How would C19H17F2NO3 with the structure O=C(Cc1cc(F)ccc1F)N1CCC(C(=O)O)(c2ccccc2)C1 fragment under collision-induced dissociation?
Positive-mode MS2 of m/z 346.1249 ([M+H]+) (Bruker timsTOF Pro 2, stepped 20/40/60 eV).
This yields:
91.055 51
105.070 46
115.055 48
117.070 129
127.036 595
128.062 27
129.070 94
144.081 33
146.097 999
192.103 96
300.120 266
346.126 420
